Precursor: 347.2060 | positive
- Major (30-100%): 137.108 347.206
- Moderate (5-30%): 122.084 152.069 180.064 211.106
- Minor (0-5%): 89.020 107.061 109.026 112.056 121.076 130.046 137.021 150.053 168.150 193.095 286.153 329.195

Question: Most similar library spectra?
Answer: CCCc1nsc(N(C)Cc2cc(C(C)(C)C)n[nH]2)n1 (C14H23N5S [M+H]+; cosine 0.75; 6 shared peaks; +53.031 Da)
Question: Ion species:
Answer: [M+H]+
Question: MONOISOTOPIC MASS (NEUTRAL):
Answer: 346.1980
Question: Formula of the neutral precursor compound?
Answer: C16H25F3N4O
Question: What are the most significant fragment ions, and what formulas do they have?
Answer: 211.106 C8H14F3N2O+, 180.064 C7H9F3NO+, 152.069 C6H9F3N+, 137.108 C8H13N2+, 122.084 C7H10N2+, 107.061 C6H7N2+
Question: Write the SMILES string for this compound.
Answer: CN1CC(C(=O)N(C)Cc2cc(C(C)(C)C)[nH]n2)C(C(F)(F)F)C1
Question: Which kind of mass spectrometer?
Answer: Bruker timsTOF Pro 2
Question: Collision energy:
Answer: 20/40/60 eV combined
Question: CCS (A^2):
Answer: 182.3
